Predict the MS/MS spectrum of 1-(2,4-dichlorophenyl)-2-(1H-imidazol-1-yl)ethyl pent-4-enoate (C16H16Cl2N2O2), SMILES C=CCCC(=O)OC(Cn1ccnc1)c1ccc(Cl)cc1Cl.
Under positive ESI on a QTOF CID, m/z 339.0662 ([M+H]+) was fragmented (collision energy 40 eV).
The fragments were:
239.014 48
203.037 27
170.977 100
158.976 13
136.008 43
135.044 8
135.000 9
83.049 10
69.045 28
CCS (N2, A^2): 178.1
